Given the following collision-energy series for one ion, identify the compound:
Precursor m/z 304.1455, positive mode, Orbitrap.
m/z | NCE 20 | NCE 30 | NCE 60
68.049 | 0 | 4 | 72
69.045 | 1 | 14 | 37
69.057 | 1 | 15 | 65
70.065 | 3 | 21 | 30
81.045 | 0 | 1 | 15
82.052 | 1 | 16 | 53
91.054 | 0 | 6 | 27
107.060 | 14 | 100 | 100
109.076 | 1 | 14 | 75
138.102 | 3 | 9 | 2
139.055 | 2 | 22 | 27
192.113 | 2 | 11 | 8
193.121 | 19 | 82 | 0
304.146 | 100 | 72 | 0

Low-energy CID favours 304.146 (C16H19FN3O2+), whereas high-energy CID favours 107.060 (C6H7N2+).
What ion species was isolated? [M+H]+
Formula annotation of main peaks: 193.121 C10H15N3O+, 192.113 C10H14N3O+, 139.055 C8H8FO+, 109.076 C6H9N2+, 107.060 C6H7N2+, 91.054 C7H7+, 82.052 C4H6N2+, 81.045 C4H5N2+
Which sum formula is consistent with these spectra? C16H18FN3O2
Structure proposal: CC(Oc1ccccc1F)C(=O)N1CC(Cn2ccnc2)C1
